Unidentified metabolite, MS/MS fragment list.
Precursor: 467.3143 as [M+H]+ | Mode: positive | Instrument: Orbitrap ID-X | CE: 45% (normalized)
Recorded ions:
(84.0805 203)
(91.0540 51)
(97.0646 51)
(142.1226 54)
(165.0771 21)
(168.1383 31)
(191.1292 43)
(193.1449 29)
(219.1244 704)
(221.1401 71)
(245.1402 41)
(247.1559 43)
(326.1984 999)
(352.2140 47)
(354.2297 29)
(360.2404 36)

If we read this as [M+H]+, the neutral should be 467.3143 - 1.0073 = 466.3070 Da.
Candidate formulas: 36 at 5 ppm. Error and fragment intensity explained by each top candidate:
C24H43N4O3P -0.5 ppm, 100%
C23H39FN6O3 +0.5 ppm, 100%
C26H38N6O2 +3.0 ppm, 100%
Parsimony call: C26H38N6O2 (+3.0 ppm, RDBE 11) beats C24H43N4O3P, which covers the fragments equally but needs more heteroatom kinds.
What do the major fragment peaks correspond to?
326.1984 C18H24N5O+, loss of C8H15NO
221.1401 C11H17N4O+, loss of C15H22N2O
219.1244 C11H15N4O+, loss of C15H24N2O
142.1226 C8H16NO+, loss of C18H23N5O
84.0805 C5H10N+, loss of C21H29N5O2
We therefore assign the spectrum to c1(N2CCN(CC3CCCOC3)CC2)ncc(C(=O)NCc2ccccc2)c(NCC(C)C)n1, a compound of formula C26H38N6O2.
